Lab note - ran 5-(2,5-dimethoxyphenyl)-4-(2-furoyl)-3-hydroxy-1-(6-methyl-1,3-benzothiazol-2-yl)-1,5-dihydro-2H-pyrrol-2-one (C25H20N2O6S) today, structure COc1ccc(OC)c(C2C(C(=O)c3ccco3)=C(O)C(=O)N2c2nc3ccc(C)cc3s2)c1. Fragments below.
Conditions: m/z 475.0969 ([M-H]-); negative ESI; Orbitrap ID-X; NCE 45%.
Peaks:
67.0184 [5] C4H3O-
91.0185 [10] C6H3O-
135.0084 [100] C7H3O3-
147.0447 [5] C9H7O2-
163.0331 [39] C8H7N2S-
174.0318 [4]
182.0370 [5]
189.0558 [5] C11H9O3-
214.0637 [4] C13H10O3-
242.0585 [73] C14H10O4-
255.0301 [6]
257.0821 [21] C15H13O4-
